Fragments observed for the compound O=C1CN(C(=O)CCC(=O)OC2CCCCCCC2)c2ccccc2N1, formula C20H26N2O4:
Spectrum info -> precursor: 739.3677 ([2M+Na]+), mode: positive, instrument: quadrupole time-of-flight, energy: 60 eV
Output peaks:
-----
(123.0063,2)
(149.0719,8)
(171.0538,10)
(231.0771,17)
(249.0885,3)
(271.0693,100)
(381.1783,33)
-----
